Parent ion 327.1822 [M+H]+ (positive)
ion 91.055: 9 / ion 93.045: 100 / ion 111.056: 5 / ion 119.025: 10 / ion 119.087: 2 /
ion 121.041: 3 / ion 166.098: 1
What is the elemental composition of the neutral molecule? C18H22N4O2
Exercise: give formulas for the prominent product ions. 121.041 C6H5N2O+, 119.025 C6H3N2O+, 93.045 C5H5N2+
Suggested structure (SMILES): CN(C)C(=O)c1cc(NC(=O)NC(C)(C)c2ccccc2)ccn1
Instrument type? Bruker timsTOF Pro 2
Energy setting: 60 eV
Collision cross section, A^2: 180.3
